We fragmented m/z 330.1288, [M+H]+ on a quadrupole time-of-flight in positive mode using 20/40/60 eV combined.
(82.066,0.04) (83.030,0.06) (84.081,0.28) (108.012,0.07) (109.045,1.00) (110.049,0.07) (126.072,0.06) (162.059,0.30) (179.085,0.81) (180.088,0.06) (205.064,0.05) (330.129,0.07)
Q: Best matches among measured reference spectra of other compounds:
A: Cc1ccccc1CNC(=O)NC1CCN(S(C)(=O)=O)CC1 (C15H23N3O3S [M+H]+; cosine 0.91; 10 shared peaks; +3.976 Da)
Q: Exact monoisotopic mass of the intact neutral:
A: 329.1209
Q: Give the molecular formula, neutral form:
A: C14H20FN3O3S
Q: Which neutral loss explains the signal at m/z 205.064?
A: C7H8FN
Q: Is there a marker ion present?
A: 109.045 = fluorobenzyl
Q: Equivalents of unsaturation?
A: 6
Q: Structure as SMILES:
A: CS(=O)(=O)N1CCC(CNC(=O)NCc2ccc(F)cc2)C1
